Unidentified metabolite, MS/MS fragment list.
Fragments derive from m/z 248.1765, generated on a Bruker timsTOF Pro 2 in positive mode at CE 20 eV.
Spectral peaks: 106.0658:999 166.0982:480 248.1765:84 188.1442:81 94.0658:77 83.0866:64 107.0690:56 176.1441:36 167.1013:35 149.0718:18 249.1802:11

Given [M+H]+, one obtains M = 248.1765 - 1.0073 = 247.1692 Da.
We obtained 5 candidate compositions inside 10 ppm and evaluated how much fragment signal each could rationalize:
C11H22FN3O2 -1.5 ppm, 3%
C14H21N3O +3.1 ppm, 91%
C7H18FN9 +9.3 ppm, 6%
Unlike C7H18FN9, C14H21N3O can explain m/z 166.0982, namely as C8H12N3O+.
Note: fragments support C14H21N3O best. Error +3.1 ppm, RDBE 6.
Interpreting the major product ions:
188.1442 C13H18N+, loss of CH4N2O
166.0982 C8H12N3O+, loss of C6H10
106.0658 C7H8N+, loss of C7H14N2O
94.0658 C6H8N+, loss of C8H14N2O
83.0866 C6H11+, loss of C8H11N3O
Identified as c1cc(CNC(N)=O)ccc1NC1CCCCC1 (molecular formula C14H21N3O).
